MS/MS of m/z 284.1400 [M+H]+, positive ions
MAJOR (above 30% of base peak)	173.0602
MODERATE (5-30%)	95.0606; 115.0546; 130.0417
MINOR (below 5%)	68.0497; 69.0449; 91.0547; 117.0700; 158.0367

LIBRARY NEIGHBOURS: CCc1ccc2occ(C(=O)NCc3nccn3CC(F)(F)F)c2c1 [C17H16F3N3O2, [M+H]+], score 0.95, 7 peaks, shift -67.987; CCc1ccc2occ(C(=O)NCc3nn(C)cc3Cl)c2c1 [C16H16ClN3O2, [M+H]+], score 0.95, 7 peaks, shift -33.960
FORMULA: C16H17N3O2
FRAGMENTS: 173.0602 C11H9O2+; 117.0700 C9H9+; 115.0546 C9H7+; 95.0606 C5H7N2+; 91.0547 C7H7+
DIAGNOSTIC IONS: 91.0547 = benzyl/tropylium
SMILES: CCc1ccc2occ(C(=O)NCCc3cn[nH]c3)c2c1
INSTRUMENT: Bruker timsTOF Pro 2
COLLISION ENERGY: 40 eV
CCS: 175.3
